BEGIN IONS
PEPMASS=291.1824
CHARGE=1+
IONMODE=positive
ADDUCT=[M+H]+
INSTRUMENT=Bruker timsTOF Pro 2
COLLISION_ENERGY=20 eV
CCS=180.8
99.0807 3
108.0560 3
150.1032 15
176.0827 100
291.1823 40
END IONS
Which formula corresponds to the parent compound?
C15H22N4O2
Determine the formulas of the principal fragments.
176.0827 C9H10N3O+, 150.1032 C8H12N3+
What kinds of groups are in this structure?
urea, pyrimidine
Putative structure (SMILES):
CCOC1CC(NC(=O)Nc2cnc(CC3CC3)nc2)C1
